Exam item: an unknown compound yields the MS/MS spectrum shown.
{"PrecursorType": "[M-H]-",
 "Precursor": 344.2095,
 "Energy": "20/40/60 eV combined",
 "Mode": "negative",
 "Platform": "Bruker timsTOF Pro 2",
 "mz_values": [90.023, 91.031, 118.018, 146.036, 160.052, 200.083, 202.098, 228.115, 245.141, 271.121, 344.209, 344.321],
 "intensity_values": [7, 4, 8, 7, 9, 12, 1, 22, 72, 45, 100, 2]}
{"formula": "C18H27N5O2", "smiles": "CC(NC(=O)NC(C)(C)C)C1CCCN(C(=O)c2c[nH]c(C#N)c2)C1"}
